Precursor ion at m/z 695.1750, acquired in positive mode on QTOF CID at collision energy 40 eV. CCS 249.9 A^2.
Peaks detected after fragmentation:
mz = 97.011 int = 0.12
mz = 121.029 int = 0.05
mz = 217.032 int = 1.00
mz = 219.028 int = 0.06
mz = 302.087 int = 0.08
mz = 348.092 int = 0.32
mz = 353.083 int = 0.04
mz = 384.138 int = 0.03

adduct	[2M+H]+
neutral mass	347.0827
precursor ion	C34H35N2O10S2+
fragments	217.032 C12H9O2S+; 121.029 C7H5O2+; 97.011 C5H5S+
formula	C17H17NO5S
rdbe	10
groups	carboxylic acid, amide, benzene ring, morpholine, thiophene
smiles	s1cccc1COc1cccc(C(=O)N2CCOCC2C(=O)O)c1
name	4-{3-[(thiophen-2-yl)methoxy]benzoyl}morpholine-3-carboxylic acid
